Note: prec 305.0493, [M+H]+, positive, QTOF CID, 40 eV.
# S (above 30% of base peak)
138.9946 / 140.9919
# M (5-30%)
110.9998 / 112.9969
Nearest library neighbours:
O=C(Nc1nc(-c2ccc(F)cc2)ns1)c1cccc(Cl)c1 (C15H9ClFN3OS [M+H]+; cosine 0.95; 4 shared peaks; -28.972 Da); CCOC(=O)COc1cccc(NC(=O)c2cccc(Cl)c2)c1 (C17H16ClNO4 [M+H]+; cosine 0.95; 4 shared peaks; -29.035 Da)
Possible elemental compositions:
C6H12ClF2N6O2P (+1.4 ppm), C15H10ClFN2O2 (+1.8 ppm), C7H14ClFN4O4S (+3.9 ppm), C11H3F3N8 (-4.1 ppm), C10H10F2N4O3S (-7.1 ppm); 70 CHNOPSFCl formulas within 10 ppm
Assigned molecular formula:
C15H10ClFN2O2
Identify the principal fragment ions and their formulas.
138.9946 C7H4ClO+; 110.9998 C6H4Cl+
Present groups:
amide; lactam; benzene ring; aryl fluoride; aryl chloride
Structure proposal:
O=C1CN(C(=O)c2ccc(Cl)cc2)c2cccc(F)c2N1
Name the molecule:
4-(4-chlorobenzoyl)-8-fluoro-1,2,3,4-tetrahydroquinoxalin-2-one
